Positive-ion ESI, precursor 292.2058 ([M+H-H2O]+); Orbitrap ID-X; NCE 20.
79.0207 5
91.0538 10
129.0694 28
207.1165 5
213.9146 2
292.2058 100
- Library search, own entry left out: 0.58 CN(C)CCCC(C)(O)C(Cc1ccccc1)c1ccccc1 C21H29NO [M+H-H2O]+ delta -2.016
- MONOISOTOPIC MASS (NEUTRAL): 309.2093
- Elemental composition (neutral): C21H27NO
- MS2 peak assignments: 207.1165 C16H15+; 129.0694 C10H9+; 91.0538 C7H7+
- Translate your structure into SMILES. OC(CCCN1CCCCC1)(c1ccccc1)c1ccccc1
- So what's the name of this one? Diphenidol
